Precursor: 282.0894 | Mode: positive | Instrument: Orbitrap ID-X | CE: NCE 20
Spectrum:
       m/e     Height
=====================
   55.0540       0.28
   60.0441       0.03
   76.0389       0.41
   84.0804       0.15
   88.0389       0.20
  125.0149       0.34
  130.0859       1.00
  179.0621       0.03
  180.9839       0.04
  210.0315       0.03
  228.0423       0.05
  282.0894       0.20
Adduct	[M+H]+
Formula	C14H16ClNO3
Groups	carboxylic acid; amide; benzene ring; aryl chloride
Smiles	O=C(O)CN(CC1CC1)C(=O)Cc1ccc(Cl)cc1
